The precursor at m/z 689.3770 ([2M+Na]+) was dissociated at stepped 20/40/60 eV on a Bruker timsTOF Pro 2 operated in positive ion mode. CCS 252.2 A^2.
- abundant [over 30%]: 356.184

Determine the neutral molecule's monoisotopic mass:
333.1940
What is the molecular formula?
C19H27NO4
Identify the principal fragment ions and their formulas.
356.184 C19H27NNaO4+
